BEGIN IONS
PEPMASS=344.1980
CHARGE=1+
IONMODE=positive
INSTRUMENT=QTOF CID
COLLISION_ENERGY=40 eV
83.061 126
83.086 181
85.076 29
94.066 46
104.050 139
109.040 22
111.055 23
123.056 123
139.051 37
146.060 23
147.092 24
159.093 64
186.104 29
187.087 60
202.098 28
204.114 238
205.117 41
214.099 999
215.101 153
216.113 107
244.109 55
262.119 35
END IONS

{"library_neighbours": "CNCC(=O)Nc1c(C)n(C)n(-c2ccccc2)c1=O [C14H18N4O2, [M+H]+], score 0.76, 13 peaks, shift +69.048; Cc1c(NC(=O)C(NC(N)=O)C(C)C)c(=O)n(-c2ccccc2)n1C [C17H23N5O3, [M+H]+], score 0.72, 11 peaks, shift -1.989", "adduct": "[M+H]+", "formula": "C19H25N3O3", "rdbe": "9", "smiles": "Cc1c(NC(=O)COC2CCCCC2)c(=O)n(-c2ccccc2)n1C", "name": "2-(cyclohexyloxy)-N-(1,5-dimethyl-3-oxo-2-phenyl-2,3-dihydro-1H-pyrazol-4-yl)acetamide"}
